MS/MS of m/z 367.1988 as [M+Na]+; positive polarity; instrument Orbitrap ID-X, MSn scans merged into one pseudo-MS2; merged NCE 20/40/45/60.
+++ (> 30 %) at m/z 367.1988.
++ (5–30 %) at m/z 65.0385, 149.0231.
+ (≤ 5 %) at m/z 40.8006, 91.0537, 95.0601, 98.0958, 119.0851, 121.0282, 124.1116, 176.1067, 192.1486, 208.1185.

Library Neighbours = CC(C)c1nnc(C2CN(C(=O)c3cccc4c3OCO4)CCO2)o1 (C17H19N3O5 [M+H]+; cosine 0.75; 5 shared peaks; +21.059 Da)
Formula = C20H28N2O3
Smiles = CCCC(=O)N1CCCC(COc2ccc(C(=O)NC3CC3)cc2)C1
Name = 4-[(1-BUTANOYLPIPERIDIN-3-YL)METHOXY]-N-CYCLOPROPYLBENZAMIDE
